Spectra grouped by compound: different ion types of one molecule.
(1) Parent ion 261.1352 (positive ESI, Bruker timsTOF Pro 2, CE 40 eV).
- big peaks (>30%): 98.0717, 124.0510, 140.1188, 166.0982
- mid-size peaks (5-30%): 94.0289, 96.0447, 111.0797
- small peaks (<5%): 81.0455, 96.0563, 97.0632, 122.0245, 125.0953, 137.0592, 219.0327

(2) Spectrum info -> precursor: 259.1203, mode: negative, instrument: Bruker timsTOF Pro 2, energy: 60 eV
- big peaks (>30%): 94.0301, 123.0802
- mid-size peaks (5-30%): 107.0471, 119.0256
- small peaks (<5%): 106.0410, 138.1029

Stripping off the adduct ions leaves 260.1279 from 261.1352 as [M+H]+; 260.1276 from 259.1203 as [M-H]-.
Write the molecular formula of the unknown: C13H16N4O2
Identify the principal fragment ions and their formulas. from the [M+H]+ precursor, 166.0982 C8H12N3O+, 140.1188 C7H14N3+, 124.0510 C5H6N3O+, 98.0717 C4H8N3+, 96.0447 C5H6NO+
Any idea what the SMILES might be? CCCc1cc(NC(=O)c2ncccc2O)n(C)n1
